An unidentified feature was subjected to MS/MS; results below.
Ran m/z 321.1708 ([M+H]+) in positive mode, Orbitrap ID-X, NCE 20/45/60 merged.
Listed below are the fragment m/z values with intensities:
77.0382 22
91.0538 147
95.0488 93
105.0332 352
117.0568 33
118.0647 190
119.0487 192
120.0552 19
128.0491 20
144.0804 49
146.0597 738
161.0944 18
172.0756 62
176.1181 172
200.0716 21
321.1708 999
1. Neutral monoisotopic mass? 320.1637
2. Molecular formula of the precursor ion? C19H21N4O+
3. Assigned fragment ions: 176.1181 C10H14N3+; 146.0597 C9H8NO+; 118.0647 C8H8N+; 117.0568 C8H7N+; 91.0538 C7H7+
4. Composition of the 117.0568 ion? C8H7N+
5. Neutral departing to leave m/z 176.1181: C9H7NO
6. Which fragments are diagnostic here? 91.0538 = benzyl/tropylium; 77.0382 = phenyl
7. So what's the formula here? C19H20N4O
8. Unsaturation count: 12
9. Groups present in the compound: amide, benzene ring, imidazole
10. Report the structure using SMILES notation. CC(C)(C)c1cn2nc(C(=O)N3Cc4ccccc4C3)ccc2n1
